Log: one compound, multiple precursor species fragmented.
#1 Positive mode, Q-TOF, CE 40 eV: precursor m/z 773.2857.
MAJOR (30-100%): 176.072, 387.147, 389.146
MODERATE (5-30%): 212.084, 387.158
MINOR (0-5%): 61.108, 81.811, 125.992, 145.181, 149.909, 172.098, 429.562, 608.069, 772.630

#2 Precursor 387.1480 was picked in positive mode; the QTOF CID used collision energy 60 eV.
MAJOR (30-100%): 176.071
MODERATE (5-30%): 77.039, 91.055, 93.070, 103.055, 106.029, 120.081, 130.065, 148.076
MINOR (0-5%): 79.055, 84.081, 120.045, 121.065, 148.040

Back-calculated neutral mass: 386.1392 from 773.2857 as [2M+H]+; 386.1407 from 387.1480 as [M+H]+.
Question: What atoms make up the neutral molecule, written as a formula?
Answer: C21H23ClN2O3
Question: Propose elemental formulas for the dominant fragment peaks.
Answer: from the [M+H]+ precursor, 176.071 C10H10NO2+; 148.076 C9H10NO+; 120.081 C8H10N+; 103.055 C8H7+; 93.070 C7H9+
Question: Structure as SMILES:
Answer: O=C(c1cc2c([nH]c1=O)CCCC2)N1CCCC(Oc2ccccc2Cl)C1
